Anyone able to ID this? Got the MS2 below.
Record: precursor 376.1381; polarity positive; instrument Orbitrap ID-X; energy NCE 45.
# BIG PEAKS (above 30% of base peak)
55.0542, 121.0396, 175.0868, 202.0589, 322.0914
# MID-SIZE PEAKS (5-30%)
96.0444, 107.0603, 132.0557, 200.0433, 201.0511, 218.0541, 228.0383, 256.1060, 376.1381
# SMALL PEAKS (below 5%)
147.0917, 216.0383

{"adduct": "[M+H]+", "formula": "C18H16F3N5O", "smiles": "Cn1c(C(F)(F)F)nc2cncc(C(=O)N(CC3CC3)c3cccnc3)c21"}
